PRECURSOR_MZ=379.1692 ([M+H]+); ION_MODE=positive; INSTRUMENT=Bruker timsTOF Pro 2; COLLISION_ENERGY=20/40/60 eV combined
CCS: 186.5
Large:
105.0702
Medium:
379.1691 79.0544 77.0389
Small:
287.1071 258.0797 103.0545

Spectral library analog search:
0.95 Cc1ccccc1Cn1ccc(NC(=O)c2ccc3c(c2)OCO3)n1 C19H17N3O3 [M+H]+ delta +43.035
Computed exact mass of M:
378.1613
Which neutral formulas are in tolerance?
C19H26N2O4S (+1.6 ppm), C16H24F6O3 (-2.8 ppm), C12H20F6N6O (+4.3 ppm), C19H27ClN4S (-6.8 ppm); 96 CHNOPSFCl formulas within 10 ppm
Chemical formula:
C19H26N2O4S
Groups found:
amide, lactam, sulfone, benzene ring
Inferred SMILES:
CCN(C(=O)C1CC(=O)N(Cc2ccc(C)cc2)C1)C1CCS(=O)(=O)C1
Title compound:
N-(1,1-dioxo-1lambda6-thiolan-3-yl)-N-ethyl-1-[(4-methylphenyl)methyl]-5-oxopyrrolidine-3-carboxamide
